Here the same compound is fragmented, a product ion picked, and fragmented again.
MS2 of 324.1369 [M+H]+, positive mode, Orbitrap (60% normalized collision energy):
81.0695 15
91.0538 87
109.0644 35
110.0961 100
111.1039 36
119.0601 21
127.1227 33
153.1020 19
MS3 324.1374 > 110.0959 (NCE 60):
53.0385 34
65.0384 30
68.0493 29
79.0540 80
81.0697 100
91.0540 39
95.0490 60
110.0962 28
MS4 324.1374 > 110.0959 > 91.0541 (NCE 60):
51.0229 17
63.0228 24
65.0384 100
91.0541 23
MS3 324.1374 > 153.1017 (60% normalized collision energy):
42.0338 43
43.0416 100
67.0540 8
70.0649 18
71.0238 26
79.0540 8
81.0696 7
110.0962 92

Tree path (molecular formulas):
C15H22N3O3S+ -(C8H10N2O3S)-> C7H12N+ -(H5N)-> C7H7+
C15H22N3O3S+ -(C7H9NO2S)-> C8H13N2O+
- Identify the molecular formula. C15H21N3O3S
- Compound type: Benzenoids > Benzene and substituted derivatives > Benzenesulfonamides
- What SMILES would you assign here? Cc1ccc(S(=O)(=O)NC(=O)NN2CC3CCCC3C2)cc1
- Name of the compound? gliclazide
